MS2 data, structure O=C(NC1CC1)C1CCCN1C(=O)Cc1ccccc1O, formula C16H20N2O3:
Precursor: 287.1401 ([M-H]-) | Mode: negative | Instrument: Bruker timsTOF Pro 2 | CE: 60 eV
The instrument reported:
77.040 18 C6H5-
105.035 8 C7H5O-
107.050 9 C7H7O-
125.070 2 C6H9N2O-
133.030 100 C8H5O2-
Ion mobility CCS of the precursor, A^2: 167.2
